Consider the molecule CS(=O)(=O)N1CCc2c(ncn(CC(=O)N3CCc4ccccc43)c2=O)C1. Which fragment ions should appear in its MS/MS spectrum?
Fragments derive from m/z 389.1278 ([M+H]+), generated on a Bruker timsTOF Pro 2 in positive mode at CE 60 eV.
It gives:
MZ = { 80.0502, 105.0454, 105.0707, 107.0608, 108.0445, 109.0765, 117.0574, 118.0653, 121.0406, 131.0252, 132.0561, 132.0814, 134.0716, 135.0560, 136.0881, 137.1080, 162.0673, 164.0822, 165.1028, 190.0620 };
abundance = { 0.16, 0.19, 0.04, 0.40, 0.05, 0.07, 0.09, 0.06, 0.11, 0.05, 0.26, 0.21, 0.24, 0.11, 0.07, 0.19, 1.00, 0.05, 0.23, 0.18 };
ion = ["", "C6H5N2+", "C8H9+", "C6H7N2+", "", "C6H9N2+", "C8H7N+", "C8H8N+", "C6H5N2O+", "C7H3N2O+", "C7H6N3+", "C9H10N+", "C7H8N3+", "C7H7N2O+", "C7H10N3+", "", "C8H8N3O+", "C8H10N3O+", "", "C9H8N3O2+"]
CCS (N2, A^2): 195.9
